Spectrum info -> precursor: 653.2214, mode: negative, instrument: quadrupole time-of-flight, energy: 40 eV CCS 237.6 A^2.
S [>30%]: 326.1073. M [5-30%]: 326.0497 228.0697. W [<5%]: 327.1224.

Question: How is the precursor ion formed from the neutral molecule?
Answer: [2M-H]-
Question: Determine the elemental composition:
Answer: C15H21NO5S
Question: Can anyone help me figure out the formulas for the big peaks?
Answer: 326.1073 C15H20NO5S-, 228.0697 C10H14NO3S-
Question: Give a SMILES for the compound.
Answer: COc1cc(C)cc(C)c1S(=O)(=O)N(C)C1CC(C(=O)O)C1
